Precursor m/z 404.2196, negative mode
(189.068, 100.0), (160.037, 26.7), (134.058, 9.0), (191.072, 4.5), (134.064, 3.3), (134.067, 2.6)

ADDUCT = [M+HCOO]-
CANDIDATE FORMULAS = C20H29N3O3 (+1.4 ppm), C14H30N7O2P (+4.3 ppm), C18H26FN7 (-5.5 ppm); 28 CHNOPSFCl formulas within 10 ppm
FORMULA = C20H29N3O3
GROUPS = amide; urea; benzene ring; piperidine
SMILES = NC(=O)c1cccc(CCNC(=O)N2CCC(OC3CCCC3)CC2)c1
INSTRUMENT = Bruker timsTOF Pro 2
COLLISION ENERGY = 40 eV
CCS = 198.7
